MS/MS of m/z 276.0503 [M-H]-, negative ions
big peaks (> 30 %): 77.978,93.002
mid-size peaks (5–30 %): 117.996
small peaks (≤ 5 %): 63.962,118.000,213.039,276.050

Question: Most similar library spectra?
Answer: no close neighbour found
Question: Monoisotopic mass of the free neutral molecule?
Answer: 277.0584
Question: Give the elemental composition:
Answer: C11H13F2NO3S
Question: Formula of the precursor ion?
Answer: C11H12F2NO3S-
Question: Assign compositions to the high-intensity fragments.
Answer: 117.996 C3H4NO2S-; 93.002 C2H5O2S-; 77.978 CH2O2S-
Question: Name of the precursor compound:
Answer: N-[1-(2,4-difluorophenyl)ethyl]-2-methanesulfonylacetamide
Question: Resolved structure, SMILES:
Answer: C(C(=O)NC(C)c1ccc(F)cc1F)S(C)(=O)=O
Question: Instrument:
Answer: Bruker timsTOF Pro 2
Question: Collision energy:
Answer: 20/40/60 eV combined
Question: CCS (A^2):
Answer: 158.3
